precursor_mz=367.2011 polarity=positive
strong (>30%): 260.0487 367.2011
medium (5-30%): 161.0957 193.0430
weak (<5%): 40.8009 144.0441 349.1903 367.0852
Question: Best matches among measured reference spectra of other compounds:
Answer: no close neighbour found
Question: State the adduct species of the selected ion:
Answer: [M+H]+
Question: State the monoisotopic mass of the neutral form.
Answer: 366.1943
Question: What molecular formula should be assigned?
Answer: C22H26N2O3
Question: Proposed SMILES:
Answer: COc1ccc(NC(=O)c2ccc(C(C)(C)C)cc2)cc1N1CCCC1=O
Question: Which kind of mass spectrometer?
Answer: Orbitrap ID-X
Question: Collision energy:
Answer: 20% (normalized)
